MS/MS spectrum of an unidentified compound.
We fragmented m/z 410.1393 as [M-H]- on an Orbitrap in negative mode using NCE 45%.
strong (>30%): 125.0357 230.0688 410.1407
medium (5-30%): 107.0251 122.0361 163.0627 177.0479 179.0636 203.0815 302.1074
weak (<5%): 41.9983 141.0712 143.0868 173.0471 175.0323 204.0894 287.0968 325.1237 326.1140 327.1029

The [M-H]- assignment implies a neutral mass of 410.1393 + 1.0073 = 411.1466 Da.
Mass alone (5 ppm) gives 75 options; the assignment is C21H22ClN5O2, error +0.9 ppm, RDBE 13.
Interpreting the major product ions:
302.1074 C16H17ClN3O-, loss of C5H4N2O
230.0688 C10H8N5O2-, loss of C11H13Cl
179.0636 C11H12Cl-, loss of C10H9N5O2
177.0479 C11H10Cl-, loss of C10H11N5O2
141.0712 C11H9-, loss of C10H12ClN5O2
122.0361 C5H4N3O-, loss of C16H17ClN2O
107.0251 C5H3N2O-, loss of C16H18ClN3O
41.9983 CNO-, loss of C20H21ClN4O; cyanate
Pretty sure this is Cc1cc(NC(=O)C2(c3ccc(Cl)cc3)CCCC2)n(-c2nc(=O)cc(C)[nH]2)n1 - formula checks out as C21H22ClN5O2.
